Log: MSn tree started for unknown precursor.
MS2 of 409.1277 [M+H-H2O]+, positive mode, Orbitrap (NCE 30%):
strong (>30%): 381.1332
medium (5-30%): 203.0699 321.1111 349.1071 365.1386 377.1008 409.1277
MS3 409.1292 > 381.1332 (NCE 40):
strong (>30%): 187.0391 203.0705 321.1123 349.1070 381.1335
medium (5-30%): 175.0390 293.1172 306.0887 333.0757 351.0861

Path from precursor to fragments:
C23H21O7+ -(CO)-> C22H21O6+
Question: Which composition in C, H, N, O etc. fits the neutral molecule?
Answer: C23H22O8
Question: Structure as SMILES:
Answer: C=C(C)C1Cc2c(ccc3c2OC2C(O)Oc4cc(OC)c(OC)cc4C2(O)C3=O)O1
